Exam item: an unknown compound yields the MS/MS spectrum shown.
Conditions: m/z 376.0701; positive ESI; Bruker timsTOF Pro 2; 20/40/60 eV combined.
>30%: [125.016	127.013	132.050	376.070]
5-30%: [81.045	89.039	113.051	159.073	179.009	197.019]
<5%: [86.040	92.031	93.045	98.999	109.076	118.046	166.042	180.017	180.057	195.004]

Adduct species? [M+H]+. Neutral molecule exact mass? 375.0620. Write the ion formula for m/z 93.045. C5H5N2+. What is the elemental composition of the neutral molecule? C15H16ClF2N3O2S. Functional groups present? sulfonamide, benzene ring, pyrazole, aryl chloride. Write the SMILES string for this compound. C(F)(F)Cn1cc(S(=O)(=O)N(Cc2ccc(Cl)cc2)C2CC2)cn1. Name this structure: N-[(4-chlorophenyl)methyl]-N-cyclopropyl-1-(2,2-difluoroethyl)-1H-pyrazole-4-sulfonamide.
